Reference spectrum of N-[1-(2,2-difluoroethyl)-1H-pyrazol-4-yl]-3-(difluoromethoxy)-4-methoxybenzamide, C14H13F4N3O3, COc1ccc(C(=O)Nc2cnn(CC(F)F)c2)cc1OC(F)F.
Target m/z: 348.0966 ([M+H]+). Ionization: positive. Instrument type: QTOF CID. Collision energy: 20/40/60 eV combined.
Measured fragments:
# s, 30-100%
201.037,348.097
# m, 5-30%
280.090,151.040,328.091,110.017,95.030,77.040,250.079,173.041
# w, 0-5%
123.044,95.050
CCS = 183.3
